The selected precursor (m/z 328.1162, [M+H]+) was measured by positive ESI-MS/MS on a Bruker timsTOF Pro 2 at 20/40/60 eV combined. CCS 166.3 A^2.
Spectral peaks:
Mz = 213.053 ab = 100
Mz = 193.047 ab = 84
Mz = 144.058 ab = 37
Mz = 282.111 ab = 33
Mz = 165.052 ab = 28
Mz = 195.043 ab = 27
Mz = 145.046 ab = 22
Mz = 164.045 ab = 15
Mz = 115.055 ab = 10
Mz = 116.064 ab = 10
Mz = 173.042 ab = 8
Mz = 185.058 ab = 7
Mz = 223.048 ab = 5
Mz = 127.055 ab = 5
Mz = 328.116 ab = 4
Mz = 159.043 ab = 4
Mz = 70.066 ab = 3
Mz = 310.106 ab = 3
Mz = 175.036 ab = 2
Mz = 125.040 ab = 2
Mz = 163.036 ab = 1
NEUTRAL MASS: 327.1082
PRECURSOR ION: C16H17F3NO3+
FRAGMENTS: 282.111 C15H15F3NO+, 213.053 C13H9O3+, 195.043 C11H6F3+, 185.058 C10H8F3+, 159.043 C8H6F3+
NEUTRAL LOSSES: CH2O2 (formic acid (or H2O + CO)) to 282.111
FORMULA: C16H16F3NO3
RDBE: 8
GROUPS: carboxylic acid; amide; benzene ring; trifluoromethyl
SMILES: O=C(NC1(C(=O)O)CCC1)C1CC1c1ccccc1C(F)(F)F
